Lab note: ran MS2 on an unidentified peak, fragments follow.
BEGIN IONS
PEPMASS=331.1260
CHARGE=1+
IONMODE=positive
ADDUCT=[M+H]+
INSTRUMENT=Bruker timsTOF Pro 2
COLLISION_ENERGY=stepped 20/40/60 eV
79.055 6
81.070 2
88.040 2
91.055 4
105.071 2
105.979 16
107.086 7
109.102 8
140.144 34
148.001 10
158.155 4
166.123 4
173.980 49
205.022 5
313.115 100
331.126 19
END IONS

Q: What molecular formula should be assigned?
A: C13H22N4O2S2
Q: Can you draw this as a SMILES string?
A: CSc1nsc(NC(=O)N(C)CC2(O)CCCCCC2)n1
